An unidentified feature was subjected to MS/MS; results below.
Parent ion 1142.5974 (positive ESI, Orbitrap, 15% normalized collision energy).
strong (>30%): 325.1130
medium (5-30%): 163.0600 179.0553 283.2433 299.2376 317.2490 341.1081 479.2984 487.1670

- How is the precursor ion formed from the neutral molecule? [M+NH4]+
- Theoretical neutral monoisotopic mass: 1124.5615
- What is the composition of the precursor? C53H92NO25+
- Annotate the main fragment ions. 487.1670 C18H31O15+, 341.1081 C12H21O11+, 325.1130 C12H21O10+, 317.2490 C21H33O2+, 299.2376 C21H31O+, 283.2433 C21H31+, 179.0553 C6H11O6+, 163.0600 C6H11O5+
- Give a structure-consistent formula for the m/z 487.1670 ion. C18H31O15+
- Suggest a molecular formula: C53H88O25
- RDB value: 10
- Substructures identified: alcohol, methoxy, glycoside, steroid-type tetracycle
- Suggested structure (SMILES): COC1CC(OC2CCC3(C)C(=CCC4C3CCC3(C)C(C(C)O)CCC43O)C2)OC(C)C1OC1OC(C)C(OC2OC(COC3OC(COC4OC(CO)C(O)C(O)C4O)C(O)C(O)C3O)C(O)C(O)C2O)C(OC)C1O
